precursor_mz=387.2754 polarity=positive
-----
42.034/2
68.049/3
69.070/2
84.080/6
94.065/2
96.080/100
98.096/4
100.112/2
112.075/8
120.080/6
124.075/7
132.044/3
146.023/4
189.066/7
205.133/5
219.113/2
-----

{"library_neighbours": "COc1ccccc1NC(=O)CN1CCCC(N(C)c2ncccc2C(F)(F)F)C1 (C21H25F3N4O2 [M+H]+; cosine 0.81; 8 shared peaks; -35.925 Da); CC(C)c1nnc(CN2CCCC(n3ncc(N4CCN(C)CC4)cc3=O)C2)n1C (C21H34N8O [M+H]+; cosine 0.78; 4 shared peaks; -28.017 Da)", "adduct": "[M+H]+", "formula": "C22H34N4O2", "diagnostic_ions": "84.080 = tetrahydropyridinium (piperidine type)", "smiles": "C1(N2CCCC2)CCCN(CC(=O)Nc2cccc(C(=O)N(CC)CC)c2)C1", "instrument": "Orbitrap ID-X", "collision_energy": "NCE 60"}
